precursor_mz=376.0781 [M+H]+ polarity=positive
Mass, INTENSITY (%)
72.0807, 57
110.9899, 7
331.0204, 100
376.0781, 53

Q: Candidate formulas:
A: C17H17N3O3S2 (-0.8 ppm), C17H15ClFN5S (-3.3 ppm), C11H19ClF5NO3S (+3.7 ppm), C11H15Cl2N9O2 (-4.7 ppm); 71 CHNOPSFCl formulas within 5 ppm
Q: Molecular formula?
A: C17H17N3O3S2
Q: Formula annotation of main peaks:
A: 331.0204 C15H11N2O3S2+; 110.9899 C5H3OS+; 72.0807 C4H10N+
Q: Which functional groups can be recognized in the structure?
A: amide, tertiary amine, benzene ring, thiophene, thiazole
Q: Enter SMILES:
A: CN(C)CCN(C(=O)c1cccs1)c1nc2cc3c(cc2s1)OCO3
Q: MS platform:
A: Orbitrap ID-X
Q: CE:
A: NCE 20
